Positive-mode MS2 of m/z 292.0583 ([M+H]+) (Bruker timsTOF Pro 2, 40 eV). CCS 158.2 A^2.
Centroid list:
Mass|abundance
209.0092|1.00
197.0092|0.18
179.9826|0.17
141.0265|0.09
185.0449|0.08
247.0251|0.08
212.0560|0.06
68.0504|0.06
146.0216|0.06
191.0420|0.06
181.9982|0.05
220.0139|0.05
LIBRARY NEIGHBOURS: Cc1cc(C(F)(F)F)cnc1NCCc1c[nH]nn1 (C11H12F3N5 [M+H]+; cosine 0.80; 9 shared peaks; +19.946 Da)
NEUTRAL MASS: 291.0499
FORMULA: C10H9ClF3N5
SMILES: FC(F)(F)c1cnc(NCCc2c[nH]nn2)c(Cl)c1
